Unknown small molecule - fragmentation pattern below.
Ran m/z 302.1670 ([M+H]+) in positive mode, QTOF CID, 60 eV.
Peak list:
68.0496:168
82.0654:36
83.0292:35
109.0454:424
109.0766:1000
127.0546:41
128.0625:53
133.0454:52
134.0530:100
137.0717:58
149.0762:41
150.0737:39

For [M+H]+ the neutral molecule weighs 302.1670 - 1.0073 = 301.1597.
Accurate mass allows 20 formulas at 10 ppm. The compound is C17H20FN3O (+2.3 ppm, 9 rings plus double bonds).
Formulas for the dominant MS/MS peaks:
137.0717 C7H9N2O+, loss of C10H12FN
134.0530 C9H7F+, loss of C8H14N3O
109.0766 C6H9N2+, loss of C11H12FNO
109.0454 C7H6F+, loss of C10H15N3O; fluorobenzyl
68.0496 C4H6N+, loss of C13H15FN2O
Proposed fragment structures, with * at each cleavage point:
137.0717 *C(=O)Cc1c(C)n[nH]c1C
134.0530 *Cc1cc(F)ccc1C(*)C
109.0766 *Cc1c(C)n[nH]c1C
109.0454 *Cc1cc(F)ccc1*
It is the C17H20FN3O compound drawn as Cc1n[nH]c(C)c1CC(=O)N1CCc2cc(F)ccc2C1C.
